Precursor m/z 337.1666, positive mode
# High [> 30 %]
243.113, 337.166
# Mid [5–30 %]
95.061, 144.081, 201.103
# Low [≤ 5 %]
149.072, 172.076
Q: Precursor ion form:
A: [M+H]+
Q: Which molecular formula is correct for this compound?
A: C19H20N4O2
Q: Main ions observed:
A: 243.113 C14H15N2O2+; 201.103 C12H13N2O+; 149.072 C8H9N2O+; 144.081 C10H10N+; 95.061 C5H7N2+
Q: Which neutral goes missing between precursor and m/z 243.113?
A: C5H6N2
Q: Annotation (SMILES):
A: Cc1cn(CC(=O)NCCC(=O)Nc2cccnc2)c2ccccc12
Q: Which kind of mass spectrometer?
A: Bruker timsTOF Pro 2
Q: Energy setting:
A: 20 eV
Q: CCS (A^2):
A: 170.5
